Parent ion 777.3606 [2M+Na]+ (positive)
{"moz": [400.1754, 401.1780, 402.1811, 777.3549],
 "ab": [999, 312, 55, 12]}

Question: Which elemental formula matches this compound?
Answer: C21H23N5O2
Question: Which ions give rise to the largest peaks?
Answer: 400.1754 C21H23N5NaO2+
Question: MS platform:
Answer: Bruker timsTOF Pro 2
Question: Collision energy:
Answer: 20 eV
Question: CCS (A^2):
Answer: 275.7
